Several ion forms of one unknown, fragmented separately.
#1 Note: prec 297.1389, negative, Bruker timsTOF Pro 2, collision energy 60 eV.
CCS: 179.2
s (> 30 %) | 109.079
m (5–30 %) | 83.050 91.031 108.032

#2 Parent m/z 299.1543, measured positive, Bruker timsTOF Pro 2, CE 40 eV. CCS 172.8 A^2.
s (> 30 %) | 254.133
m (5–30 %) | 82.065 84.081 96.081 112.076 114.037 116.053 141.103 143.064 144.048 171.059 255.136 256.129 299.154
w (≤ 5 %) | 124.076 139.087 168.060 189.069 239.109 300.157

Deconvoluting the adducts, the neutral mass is 298.1462 from 297.1389 as [M-H]-; 298.1470 from 299.1543 as [M+H]+.
Question: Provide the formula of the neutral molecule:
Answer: C13H22N4O2S
Question: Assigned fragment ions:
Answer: from the [M-H]- precursor, 109.079 C6H9N2-; 108.032 C5H4N2O-; 91.031 C5H3N2-; 83.050 C5H7O-
Question: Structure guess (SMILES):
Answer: CC(C)(C)c1nsc(N2CCC(C(O)C(N)=O)CC2)n1
